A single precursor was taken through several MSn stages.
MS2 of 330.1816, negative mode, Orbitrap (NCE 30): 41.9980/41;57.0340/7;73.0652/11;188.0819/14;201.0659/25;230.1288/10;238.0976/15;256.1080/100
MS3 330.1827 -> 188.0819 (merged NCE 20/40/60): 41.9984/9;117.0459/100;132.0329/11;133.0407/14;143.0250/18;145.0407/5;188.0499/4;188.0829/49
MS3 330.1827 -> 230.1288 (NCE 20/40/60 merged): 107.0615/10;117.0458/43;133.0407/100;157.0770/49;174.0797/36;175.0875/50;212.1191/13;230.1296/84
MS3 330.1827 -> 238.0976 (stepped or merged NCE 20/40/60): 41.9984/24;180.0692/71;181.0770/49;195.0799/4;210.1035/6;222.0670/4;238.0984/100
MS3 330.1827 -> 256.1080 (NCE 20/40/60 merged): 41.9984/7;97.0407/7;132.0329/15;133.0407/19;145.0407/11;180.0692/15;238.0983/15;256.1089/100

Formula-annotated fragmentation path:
C18H24N3O3- -(C8H14O2)-> C10H10N3O-
C18H24N3O3- -(C5H8O2)-> C13H16N3O-
C18H24N3O3- -(C4H12O2)-> C14H12N3O-
C18H24N3O3- -(C4H10O)-> C14H14N3O2-
ADDUCT: [M-H]-
FORMULA: C18H25N3O3
SMILES: CC(C)(C)OC(=O)N1CC(Nc2ccccc2NC(=O)C2CC2)C1
